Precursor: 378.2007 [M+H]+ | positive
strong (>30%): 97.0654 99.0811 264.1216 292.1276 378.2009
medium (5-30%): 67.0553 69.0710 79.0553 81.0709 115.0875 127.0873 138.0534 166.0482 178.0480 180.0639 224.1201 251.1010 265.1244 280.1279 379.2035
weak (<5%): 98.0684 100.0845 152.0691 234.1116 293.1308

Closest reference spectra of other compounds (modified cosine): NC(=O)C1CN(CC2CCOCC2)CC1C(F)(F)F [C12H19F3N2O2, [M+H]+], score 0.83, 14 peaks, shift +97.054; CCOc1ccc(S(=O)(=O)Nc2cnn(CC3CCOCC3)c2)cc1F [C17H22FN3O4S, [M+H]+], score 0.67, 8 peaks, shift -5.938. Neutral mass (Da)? 377.1926. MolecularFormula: C17H26F3N3O3. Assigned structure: CN1CCN(C(=O)C2CN(CC3CCOCC3)CC2C(F)(F)F)CC1=O. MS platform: Bruker timsTOF Pro 2. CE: 40 eV. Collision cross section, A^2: 188.7.
